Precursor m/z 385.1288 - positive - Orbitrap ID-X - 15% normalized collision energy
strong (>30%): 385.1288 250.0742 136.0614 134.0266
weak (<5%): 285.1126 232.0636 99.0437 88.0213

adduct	[M+H]+
neutral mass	384.1216
formula	C14H20N6O5S
diagnostic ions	136.0614 = protonated adenine
class	5-deoxy-5-thionucleosides
np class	Carbohydrates / Nucleosides / Purine nucleos(t)ides
smiles	Nc1ncnc2c1ncn2C1OC(CSCCC(N)C(=O)O)C(O)C1O
name	S-adenosylhomocysteine
